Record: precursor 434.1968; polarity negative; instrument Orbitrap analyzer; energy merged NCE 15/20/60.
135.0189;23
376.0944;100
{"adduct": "[M+Cl]-", "formula": "C21H29N5O3", "name": "N-[6-({METHYL[3-(1,3,5-TRIMETHYL-1H-PYRAZOL-4-YL)PROPYL]CARBAMOYL}METHOXY)PYRIDIN-3-YL]CYCLOPROPANECARBOXAMIDE", "smiles": "Cn1nc(C)c(CCCN(C)C(=O)COc2ccc(NC(=O)C3CC3)cn2)c1C"}
